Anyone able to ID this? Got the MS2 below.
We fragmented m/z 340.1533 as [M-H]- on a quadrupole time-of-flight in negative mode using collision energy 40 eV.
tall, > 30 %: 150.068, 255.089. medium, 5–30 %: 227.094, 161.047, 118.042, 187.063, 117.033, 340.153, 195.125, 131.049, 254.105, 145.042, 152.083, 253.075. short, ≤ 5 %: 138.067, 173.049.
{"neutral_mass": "341.1600", "precursor_ion": "C16H18N7O2-", "fragments": "227.094 C12H11N4O-, 161.047 C7H5N4O-, 150.068 C7H8N3O-", "formula": "C16H19N7O2", "rdbe": "11", "groups": "amide, aniline nitrogen, benzene ring, piperidine", "smiles": "CN(C)c1noc(C2CCN(C(=O)c3cccc4nn[nH]c34)CC2)n1"}
